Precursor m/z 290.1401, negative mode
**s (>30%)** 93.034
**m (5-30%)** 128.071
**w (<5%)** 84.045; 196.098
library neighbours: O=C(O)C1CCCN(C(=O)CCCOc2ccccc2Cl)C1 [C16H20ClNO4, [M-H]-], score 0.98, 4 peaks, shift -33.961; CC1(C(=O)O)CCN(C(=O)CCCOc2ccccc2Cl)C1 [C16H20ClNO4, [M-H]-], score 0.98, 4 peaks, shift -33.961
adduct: [M-H]-
candidate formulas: C16H21NO4 (+1.1 ppm), C6H20ClF2N9 (-8.4 ppm), C16H22ClN3 (-9.8 ppm); 17 CHNOPSFCl formulas within 10 ppm
formula: C16H21NO4
fragments: 128.071 C6H10NO2-; 93.034 C6H5O-
groups: carboxylic acid; amide; benzene ring; pyrrolidine
smiles: CC1(C(=O)O)CCN(C(=O)CCCOc2ccccc2)C1
name: 3-methyl-1-(4-phenoxybutanoyl)pyrrolidine-3-carboxylic acid
instrument: Bruker timsTOF Pro 2
collision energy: 40 eV
ccs: 171.5
